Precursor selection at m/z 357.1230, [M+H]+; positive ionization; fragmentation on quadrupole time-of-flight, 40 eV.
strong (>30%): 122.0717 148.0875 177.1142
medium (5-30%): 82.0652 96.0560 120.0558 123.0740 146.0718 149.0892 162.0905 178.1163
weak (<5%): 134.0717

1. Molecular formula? C17H17ClN6O
2. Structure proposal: O=c1[nH]c(CN2CCN(c3ncccn3)CC2)nc2cc(Cl)ccc12
3. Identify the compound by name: 7-chloro-2-{[4-(pyrimidin-2-yl)piperazin-1-yl]methyl}-3,4-dihydroquinazolin-4-one
